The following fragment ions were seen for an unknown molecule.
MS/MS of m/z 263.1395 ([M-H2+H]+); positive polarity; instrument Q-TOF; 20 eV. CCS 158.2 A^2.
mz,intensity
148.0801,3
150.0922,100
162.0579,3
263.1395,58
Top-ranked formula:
C14H20N2O3
Inferred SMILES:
CCn1c(C)cc(C(=O)N2CCC(C(=O)O)C2)c1C
What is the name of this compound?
1-(1-ethyl-2,5-dimethyl-1H-pyrrole-3-carbonyl)pyrrolidine-3-carboxylic acid
